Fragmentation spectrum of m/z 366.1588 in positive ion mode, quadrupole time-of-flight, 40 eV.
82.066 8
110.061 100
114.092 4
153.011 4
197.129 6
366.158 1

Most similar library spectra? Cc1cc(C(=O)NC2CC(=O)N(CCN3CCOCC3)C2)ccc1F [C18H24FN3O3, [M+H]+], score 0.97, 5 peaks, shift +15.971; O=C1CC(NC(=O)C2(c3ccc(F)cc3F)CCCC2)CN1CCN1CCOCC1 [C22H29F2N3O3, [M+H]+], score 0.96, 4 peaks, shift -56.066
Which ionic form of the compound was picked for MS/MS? [M+H]+
Formulas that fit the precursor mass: C18H24ClN3O3 (+2.5 ppm), C12H26ClF2N3O5 (-3.8 ppm), C15H25ClF5NO (-8.1 ppm); 72 CHNOPSFCl formulas within 10 ppm
Identify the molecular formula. C18H24ClN3O3
Resolved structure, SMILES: Cc1ccc(C(=O)NC2CC(=O)N(CCN3CCOCC3)C2)c(Cl)c1
Identify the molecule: 2-chloro-4-methyl-N-{1-[2-(morpholin-4-yl)ethyl]-5-oxopyrrolidin-3-yl}benzamide
